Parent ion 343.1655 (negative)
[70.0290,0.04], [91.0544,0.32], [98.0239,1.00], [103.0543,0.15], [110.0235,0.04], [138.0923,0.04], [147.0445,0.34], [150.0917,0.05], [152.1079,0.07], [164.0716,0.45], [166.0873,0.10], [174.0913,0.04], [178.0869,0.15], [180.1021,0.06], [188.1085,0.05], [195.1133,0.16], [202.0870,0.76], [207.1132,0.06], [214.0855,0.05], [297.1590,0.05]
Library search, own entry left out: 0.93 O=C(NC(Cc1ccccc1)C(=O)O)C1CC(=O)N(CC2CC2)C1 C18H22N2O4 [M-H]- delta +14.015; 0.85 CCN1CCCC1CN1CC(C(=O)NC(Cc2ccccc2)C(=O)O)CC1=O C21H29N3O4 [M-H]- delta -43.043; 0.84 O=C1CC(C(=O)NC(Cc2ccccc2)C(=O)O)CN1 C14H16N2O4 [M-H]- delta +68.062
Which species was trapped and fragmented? [M-H]-
What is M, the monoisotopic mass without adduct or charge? 344.1736
Elemental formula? C19H24N2O4
Suggested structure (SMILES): c1cccc(CC(NC(=O)C2CC(=O)N(C3CCCC3)C2)C(=O)O)c1
MS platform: Bruker timsTOF Pro 2
Which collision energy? 40 eV
CCS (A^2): 186.4
